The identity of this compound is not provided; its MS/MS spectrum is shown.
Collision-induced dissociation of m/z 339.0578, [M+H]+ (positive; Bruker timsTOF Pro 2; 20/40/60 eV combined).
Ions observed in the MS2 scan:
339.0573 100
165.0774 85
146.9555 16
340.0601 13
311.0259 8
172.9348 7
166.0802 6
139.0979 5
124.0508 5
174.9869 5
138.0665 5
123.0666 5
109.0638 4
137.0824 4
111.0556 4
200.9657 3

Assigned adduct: [M+H]+. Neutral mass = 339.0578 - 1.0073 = 338.0505 Da.
The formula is C12H15BrN6O (+4.3 ppm, RDBE 8).
Fragment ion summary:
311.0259 C10H12BrN6O+, loss of ethylene (C2H4)
172.9348 C4H2BrN2O+, loss of C8H14N4
165.0774 C7H9N4O+, loss of C5H7BrN2
146.9555 C3H4BrN2+, loss of C9H12N4O
139.0979 C6H11N4+, loss of C6H5BrN2O
The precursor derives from 4-bromo-N-[4-(dimethylamino)pyrimidin-5-yl]-1-ethyl-1H-pyrazole-5-carboxamide (C12H15BrN6O), SMILES CCn1ncc(Br)c1C(=O)Nc1cncnc1N(C)C.
